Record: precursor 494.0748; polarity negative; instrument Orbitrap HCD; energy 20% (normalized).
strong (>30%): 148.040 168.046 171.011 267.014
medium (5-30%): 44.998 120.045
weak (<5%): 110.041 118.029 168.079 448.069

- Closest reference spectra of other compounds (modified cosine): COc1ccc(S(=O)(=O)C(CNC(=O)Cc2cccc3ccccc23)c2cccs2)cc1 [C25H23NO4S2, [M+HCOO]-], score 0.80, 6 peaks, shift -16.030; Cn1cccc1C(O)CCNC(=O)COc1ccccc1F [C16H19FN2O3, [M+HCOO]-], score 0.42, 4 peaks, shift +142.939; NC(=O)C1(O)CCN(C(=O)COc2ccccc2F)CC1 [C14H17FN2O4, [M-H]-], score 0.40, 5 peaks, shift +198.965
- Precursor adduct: [M+HCOO]-
- Which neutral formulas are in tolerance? C21H20FNO5S2 (-0.2 ppm), C17H16F4N3O5P (+0.5 ppm), C15H18F6N3O2PS (+1.0 ppm), C13H15F3N9O2PS (+1.5 ppm); 167 CHNOPSFCl formulas within 5 ppm
- Formula: C21H20FNO5S2
- Which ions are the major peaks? 267.014 C12H11O3S2-, 171.011 C7H7O3S-, 120.045 C7H6NO-
- Detected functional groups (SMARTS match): amide; sulfone; methoxy; benzene ring; thiophene; aryl fluoride
- Structure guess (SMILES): COc1ccc(S(=O)(=O)C(CNC(=O)COc2ccccc2F)c2cccs2)cc1
